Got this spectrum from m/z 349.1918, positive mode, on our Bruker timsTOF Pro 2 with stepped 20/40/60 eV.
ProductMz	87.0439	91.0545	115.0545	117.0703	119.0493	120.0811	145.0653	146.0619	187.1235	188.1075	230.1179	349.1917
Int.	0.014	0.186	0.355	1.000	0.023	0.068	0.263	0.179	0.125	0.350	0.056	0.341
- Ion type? [M+H]+
- Suggest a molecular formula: C22H24N2O2
- Which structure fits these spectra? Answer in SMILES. O=C(CCCNC(=O)C1(c2ccccc2)CC1)N1Cc2ccccc2C1
